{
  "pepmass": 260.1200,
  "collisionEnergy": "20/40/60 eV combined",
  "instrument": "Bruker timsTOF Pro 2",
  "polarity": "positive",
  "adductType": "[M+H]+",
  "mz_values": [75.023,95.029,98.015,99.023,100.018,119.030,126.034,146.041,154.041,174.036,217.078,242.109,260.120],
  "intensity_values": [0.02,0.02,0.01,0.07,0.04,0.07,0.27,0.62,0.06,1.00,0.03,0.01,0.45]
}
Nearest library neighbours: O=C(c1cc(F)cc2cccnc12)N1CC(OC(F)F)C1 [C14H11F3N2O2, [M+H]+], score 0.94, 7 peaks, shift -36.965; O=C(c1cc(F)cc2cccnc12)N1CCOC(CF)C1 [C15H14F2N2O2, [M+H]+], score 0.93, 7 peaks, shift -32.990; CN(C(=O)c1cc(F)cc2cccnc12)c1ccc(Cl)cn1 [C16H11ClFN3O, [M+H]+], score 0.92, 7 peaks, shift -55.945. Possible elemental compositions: C16H18ClN (-0.2 ppm), C14H14FN3O (+2.4 ppm), C12H19FNO2P (-3.9 ppm), C8H16F3N3O3 (-6.4 ppm); 15 CHNOPSFCl formulas within 10 ppm. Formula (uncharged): C14H14FN3O. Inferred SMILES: O=C(c1cc(F)cc2cccnc12)N1CCNCC1.
